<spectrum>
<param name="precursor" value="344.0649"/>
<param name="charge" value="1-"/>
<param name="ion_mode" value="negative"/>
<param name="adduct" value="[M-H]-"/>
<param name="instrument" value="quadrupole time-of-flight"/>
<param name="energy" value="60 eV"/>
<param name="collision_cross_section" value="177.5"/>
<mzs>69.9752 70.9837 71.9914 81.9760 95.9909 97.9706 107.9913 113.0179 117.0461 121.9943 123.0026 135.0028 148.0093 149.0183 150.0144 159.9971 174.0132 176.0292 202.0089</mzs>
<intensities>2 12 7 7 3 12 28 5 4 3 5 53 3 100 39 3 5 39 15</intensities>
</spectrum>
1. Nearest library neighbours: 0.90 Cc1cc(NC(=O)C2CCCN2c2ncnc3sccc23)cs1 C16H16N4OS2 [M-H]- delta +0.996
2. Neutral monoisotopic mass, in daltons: 345.0718
3. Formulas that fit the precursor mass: C15H15N5OS2 (+1.1 ppm), C10H10F3N9S (-3.0 ppm), C12H19ClF2NO4P (+3.9 ppm), C13H16ClF4NO3 (-9.6 ppm); 91 CHNOPSFCl formulas within 10 ppm
4. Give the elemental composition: C15H15N5OS2
5. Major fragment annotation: 202.0089 C9H4N3OS-, 176.0292 C8H6N3S-, 150.0144 C6H4N3S-, 149.0183 C7H5N2S-, 135.0028 C6H3N2S-
6. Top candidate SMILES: Cc1nscc1NC(=O)C1CCCN1c1ncnc2sccc12
